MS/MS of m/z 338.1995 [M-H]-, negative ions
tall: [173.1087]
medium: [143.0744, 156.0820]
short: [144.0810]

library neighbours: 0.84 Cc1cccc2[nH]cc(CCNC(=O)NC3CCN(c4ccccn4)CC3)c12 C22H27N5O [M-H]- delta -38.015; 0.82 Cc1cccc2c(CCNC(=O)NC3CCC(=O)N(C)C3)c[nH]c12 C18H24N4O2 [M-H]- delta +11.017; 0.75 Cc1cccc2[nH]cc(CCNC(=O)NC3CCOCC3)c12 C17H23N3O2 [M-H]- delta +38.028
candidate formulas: C11H27ClFN9 (+1.7 ppm), C19H25N5O (+2.6 ppm), C14H31FN3O3P (-5.7 ppm); 21 CHNOPSFCl formulas within 10 ppm
formula: C19H25N5O
fragments: 173.1087 C11H13N2-, 156.0820 C11H10N-, 143.0744 C10H9N-
name: 1-[1-(1,3-dimethyl-1H-pyrazol-4-yl)ethyl]-3-[2-(7-methyl-1H-indol-3-yl)ethyl]urea
smiles: Cc1nn(C)cc1C(C)NC(=O)NCCc1c[nH]c2c(C)cccc12
instrument: Bruker timsTOF Pro 2
collision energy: 40 eV
ccs: 178.9
